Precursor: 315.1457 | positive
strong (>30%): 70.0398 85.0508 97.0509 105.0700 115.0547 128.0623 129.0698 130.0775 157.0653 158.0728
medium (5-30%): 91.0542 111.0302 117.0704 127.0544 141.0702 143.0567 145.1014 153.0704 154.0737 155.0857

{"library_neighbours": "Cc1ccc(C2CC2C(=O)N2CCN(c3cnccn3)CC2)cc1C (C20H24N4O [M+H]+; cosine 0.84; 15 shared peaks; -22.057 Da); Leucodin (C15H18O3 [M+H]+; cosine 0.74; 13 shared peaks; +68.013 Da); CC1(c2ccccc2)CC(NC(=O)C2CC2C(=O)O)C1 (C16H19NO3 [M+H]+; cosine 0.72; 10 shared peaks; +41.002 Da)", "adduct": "[M+H]+", "formula": "C16H18N4O3", "groups": "carboxylic acid; amide; benzene ring", "smiles": "Cc1ccc(C2CC2C(=O)Nc2ncn(CC(=O)O)n2)cc1C", "name": "rac-2-{3-[(1R,2R)-2-(3,4-dimethylphenyl)cyclopropaneamido]-1H-1,2,4-triazol-1-yl}acetic acid", "instrument": "Bruker timsTOF Pro 2", "collision_energy": "60 eV", "ccs": "188.3"}
